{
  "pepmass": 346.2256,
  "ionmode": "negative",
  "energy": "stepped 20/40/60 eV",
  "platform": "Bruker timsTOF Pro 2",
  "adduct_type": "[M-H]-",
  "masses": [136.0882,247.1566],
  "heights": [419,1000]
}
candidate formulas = C18H29N5O2 (+2.2 ppm), C18H37NOS2 (+3.5 ppm), C13H30ClN9 (+4.6 ppm), C15H33N5O2S (-7.5 ppm), C16H28F3N5 (+9.2 ppm); 14 CHNOPSFCl formulas within 10 ppm
formula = C18H29N5O2
fragments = 247.1566 C13H19N4O-; 136.0882 C7H10N3-
groups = amide, urea, piperidine, pyrazole
smiles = Cc1c(C2CC2)n[nH]c1NC(=O)C1CCCN(C(=O)NCC(C)C)C1
